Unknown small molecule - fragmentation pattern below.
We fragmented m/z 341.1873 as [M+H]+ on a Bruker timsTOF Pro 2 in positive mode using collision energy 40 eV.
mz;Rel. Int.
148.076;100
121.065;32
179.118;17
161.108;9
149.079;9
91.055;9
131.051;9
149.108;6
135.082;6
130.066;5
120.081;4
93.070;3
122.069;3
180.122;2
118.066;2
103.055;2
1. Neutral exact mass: 340.1787
2. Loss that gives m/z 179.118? C10H10O2
3. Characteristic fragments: 91.055 = benzyl/tropylium
4. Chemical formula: C20H24N2O3
5. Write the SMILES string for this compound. COc1ccccc1CCC(=O)N(C)C1CCOC1c1cccnc1
